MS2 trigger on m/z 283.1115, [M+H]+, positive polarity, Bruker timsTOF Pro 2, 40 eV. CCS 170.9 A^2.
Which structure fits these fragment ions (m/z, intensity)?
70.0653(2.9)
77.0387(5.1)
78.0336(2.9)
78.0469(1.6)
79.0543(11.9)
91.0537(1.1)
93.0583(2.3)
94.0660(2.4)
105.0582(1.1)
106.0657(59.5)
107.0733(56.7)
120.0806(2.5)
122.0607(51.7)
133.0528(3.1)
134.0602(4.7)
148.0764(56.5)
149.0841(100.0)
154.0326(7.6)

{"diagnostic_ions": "77.0387 = phenyl", "formula": "C13H18N2O3S", "rdbe": "6", "smiles": "c1cc(S(=O)(=O)NC2(C)CC2)ccc1N(C)C(C)=O"}
